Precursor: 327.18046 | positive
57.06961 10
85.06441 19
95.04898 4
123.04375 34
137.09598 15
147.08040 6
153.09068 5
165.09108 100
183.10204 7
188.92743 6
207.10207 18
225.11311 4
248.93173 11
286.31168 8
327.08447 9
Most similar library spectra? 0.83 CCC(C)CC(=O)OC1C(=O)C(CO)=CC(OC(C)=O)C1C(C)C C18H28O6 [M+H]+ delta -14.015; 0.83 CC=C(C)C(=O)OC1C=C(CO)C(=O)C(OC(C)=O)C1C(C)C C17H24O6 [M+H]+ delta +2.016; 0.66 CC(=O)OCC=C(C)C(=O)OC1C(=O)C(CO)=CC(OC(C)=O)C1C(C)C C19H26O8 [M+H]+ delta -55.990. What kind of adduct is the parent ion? [M+H]+. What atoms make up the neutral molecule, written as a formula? C17H26O6. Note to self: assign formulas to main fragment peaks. 207.10207 C12H15O3+, 183.10204 C10H15O3+, 165.09108 C10H13O2+, 147.08040 C10H11O+, 137.09598 C9H13O+, 123.04375 C7H7O2+, 85.06441 C5H9O+, 57.06961 C4H9+. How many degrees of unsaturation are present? 5. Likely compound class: Lipids and lipid-like molecules > Prenol lipids > Monoterpenoids. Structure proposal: CC(=O)OC1C=C(CO)C(=O)C(OC(=O)CC(C)C)C1C(C)C. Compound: [5-acetyloxy-3-(hydroxymethyl)-2-oxo-6-propan-2-ylcyclohex-3-en-1-yl] 3-methylbutanoate. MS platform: Orbitrap ID-X. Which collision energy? NCE 20%.
